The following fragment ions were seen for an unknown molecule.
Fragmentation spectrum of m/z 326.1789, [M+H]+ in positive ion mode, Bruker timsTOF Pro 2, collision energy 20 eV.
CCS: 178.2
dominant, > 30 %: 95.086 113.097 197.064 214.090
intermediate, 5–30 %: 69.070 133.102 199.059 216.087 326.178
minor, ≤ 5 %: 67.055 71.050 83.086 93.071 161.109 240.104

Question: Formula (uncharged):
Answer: C17H27NO3S
Question: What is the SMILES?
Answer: CC(NS(=O)(=O)c1ccc(C(C)(C)C)cc1)C1CCOCC1
